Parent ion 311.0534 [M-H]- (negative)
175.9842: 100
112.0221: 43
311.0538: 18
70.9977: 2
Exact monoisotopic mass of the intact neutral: 312.0602
Suggest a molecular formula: C13H16N2O3S2
Detected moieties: phenol; aniline nitrogen; sulfonamide; benzene ring; thiazole
Any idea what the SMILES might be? CCc1ccc(O)c(NS(=O)(=O)c2sc(C)nc2C)c1
Instrument: Bruker timsTOF Pro 2
CE: 20 eV
CCS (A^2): 167.3
